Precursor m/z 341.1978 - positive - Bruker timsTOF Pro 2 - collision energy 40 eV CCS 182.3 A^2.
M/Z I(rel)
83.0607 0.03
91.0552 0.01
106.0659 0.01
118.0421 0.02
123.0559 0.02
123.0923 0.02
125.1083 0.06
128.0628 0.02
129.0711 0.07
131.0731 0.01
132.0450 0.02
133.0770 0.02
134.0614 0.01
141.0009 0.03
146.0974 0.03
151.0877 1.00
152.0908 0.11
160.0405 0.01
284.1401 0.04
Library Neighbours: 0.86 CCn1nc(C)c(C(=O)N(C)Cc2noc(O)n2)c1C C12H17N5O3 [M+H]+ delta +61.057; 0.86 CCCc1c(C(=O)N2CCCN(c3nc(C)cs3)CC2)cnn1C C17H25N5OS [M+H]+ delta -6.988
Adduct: [M+H]+
Neutral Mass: 340.1899
Candidate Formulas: C19H24N4O2 (+1.8 ppm), C13H26F2N4O4 (-5.0 ppm), C14H22F2N8 (-8.9 ppm); 37 CHNOPSFCl formulas within 10 ppm
Formula: C19H24N4O2
Fragments: 284.1401 C16H18N3O2+, 151.0877 C8H11N2O+, 125.1083 C7H13N2+
Rdbe: 10
Name: N-{[4-(cyclopropylcarbamoyl)phenyl]methyl}-3-methyl-5-(propan-2-yl)-1H-pyrazole-4-carboxamide
Smiles: Cc1n[nH]c(C(C)C)c1C(=O)NCc1ccc(C(=O)NC2CC2)cc1
